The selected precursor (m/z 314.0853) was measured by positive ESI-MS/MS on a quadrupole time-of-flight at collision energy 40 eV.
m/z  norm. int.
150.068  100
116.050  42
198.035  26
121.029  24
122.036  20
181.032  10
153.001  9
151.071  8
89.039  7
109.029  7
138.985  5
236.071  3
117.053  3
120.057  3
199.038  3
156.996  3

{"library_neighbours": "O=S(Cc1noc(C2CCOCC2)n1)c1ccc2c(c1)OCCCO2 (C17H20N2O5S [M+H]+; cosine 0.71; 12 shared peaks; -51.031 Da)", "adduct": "[M+H]+", "neutral_mass": "313.0773", "formula": "C17H15NO3S", "name": "4-[(3,4-dihydro-2H-1,5-benzodioxepine-7-sulfinyl)methyl]benzonitrile", "smiles": "c1(C#N)ccc(CS(=O)c2ccc3c(c2)OCCCO3)cc1"}
